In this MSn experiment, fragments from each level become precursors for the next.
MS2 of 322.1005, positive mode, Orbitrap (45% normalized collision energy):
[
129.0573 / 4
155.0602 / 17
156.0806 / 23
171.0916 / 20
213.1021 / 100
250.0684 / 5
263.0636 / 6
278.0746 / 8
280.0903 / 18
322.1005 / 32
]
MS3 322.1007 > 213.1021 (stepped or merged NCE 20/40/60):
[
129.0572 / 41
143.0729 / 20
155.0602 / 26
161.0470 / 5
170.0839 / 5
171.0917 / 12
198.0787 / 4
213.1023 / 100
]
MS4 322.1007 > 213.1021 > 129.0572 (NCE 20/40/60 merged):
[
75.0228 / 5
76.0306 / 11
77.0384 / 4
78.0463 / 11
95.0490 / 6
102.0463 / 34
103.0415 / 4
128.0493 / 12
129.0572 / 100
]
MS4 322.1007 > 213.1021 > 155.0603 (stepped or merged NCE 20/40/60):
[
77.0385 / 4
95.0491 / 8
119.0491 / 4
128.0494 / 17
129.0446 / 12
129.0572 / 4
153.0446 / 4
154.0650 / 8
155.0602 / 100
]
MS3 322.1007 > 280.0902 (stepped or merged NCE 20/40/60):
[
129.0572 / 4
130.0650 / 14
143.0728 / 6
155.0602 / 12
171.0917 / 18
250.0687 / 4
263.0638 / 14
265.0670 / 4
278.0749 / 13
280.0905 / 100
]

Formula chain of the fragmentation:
C18H16N3OS+ -(C5H3NS)-> C13H13N2O+ -(C4H6NO)-> C9H7N+
C18H16N3OS+ -(C5H3NS)-> C13H13N2O+ -(C3H6O)-> C10H7N2+
C18H16N3OS+ -(C2H2O)-> C16H14N3S+
ADDUCT: [M+H]+
FORMULA: C18H15N3OS
SMILES: O=C(C)N1N=C(c2cccs2)CC1c1ccc2ncccc2c1
